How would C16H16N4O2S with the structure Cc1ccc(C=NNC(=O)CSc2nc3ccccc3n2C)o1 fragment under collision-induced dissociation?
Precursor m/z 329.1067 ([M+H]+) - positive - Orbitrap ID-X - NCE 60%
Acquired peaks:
High (30-100%):
109.0522 137.0709 163.0325 177.0482 205.0432
Mid (5-30%):
95.0490 119.0603 165.0482
